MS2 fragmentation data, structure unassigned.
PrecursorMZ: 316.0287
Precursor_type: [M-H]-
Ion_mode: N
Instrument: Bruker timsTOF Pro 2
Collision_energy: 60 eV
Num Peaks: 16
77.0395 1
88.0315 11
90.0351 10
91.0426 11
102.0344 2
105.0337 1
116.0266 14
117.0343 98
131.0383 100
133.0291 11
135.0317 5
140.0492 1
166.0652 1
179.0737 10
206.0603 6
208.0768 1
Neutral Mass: 317.0358
Precursor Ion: C15H10NO5S-
Fragments: 117.0343 C8H5O-, 116.0266 C8H4O-, 91.0426 C6H5N-, 90.0351 C6H4N-, 88.0315 C7H4-
Formula: C15H11NO5S
Rdbe: 11
Groups: carboxylic acid, aniline nitrogen, sulfonamide, benzene ring, furan
Smiles: O=C(O)c1ccc(NS(=O)(=O)c2cc3ccccc3o2)cc1
Name: 4-(1-benzofuran-2-sulfonamido)benzoic acid
